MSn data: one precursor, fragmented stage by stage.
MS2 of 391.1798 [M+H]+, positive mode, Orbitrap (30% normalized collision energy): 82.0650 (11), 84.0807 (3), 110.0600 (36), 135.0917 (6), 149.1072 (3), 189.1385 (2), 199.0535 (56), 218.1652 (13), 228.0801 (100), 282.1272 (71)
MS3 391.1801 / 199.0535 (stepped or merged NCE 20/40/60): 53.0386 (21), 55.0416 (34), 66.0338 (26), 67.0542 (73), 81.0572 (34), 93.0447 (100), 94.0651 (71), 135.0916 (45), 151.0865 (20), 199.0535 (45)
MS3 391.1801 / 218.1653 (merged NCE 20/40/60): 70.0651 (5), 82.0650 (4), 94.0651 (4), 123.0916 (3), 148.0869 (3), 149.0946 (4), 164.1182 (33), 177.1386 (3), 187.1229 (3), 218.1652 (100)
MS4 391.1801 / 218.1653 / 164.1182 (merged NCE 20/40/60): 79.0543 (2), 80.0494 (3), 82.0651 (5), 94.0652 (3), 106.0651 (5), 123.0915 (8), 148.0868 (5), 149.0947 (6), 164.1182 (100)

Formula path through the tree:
C19H27N4O3S+, minus C11H16N2O gives C8H11N2O2S+
1. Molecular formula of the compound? C19H26N4O3S
2. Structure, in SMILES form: Cc1cccnc1OC1CCN(S(=O)(=O)c2c3c(nn2C)CCCC3)CC1
